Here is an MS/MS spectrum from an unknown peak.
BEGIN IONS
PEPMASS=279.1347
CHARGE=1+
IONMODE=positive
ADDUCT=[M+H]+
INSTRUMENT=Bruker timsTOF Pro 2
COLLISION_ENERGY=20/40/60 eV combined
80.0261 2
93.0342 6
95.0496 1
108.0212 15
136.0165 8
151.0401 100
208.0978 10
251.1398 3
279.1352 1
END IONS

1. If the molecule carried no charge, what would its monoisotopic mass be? 278.1267
2. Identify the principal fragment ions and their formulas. 208.0978 C11H14NO3+; 151.0401 C8H7O3+; 108.0212 C6H4O2+; 93.0342 C6H5O+
3. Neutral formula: C14H18N2O4
4. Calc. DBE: 7
5. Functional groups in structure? amide; lactam; phenol; methoxy; benzene ring
6. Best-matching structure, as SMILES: c1cc(OC)c(C(=O)N2CCCNC(=O)C2C)cc1O
